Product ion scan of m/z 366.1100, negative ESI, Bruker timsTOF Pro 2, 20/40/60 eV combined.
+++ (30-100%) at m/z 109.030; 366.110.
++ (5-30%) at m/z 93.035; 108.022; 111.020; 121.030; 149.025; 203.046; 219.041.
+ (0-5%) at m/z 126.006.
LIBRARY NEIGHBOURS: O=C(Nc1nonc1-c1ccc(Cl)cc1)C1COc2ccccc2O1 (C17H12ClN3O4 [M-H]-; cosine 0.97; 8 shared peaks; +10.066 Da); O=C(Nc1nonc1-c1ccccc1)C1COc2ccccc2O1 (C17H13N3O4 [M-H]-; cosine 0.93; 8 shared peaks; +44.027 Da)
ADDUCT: [M-H]-
FORMULA: C19H17N3O5
FRAGMENTS: 203.046 C10H7N2O3-, 149.025 C8H5O3-, 121.030 C7H5O2-, 109.030 C6H5O2-, 93.035 C6H5O-
RDBE: 13
SMILES: CCOc1ccc(-c2nonc2NC(=O)C2COc3ccccc3O2)cc1
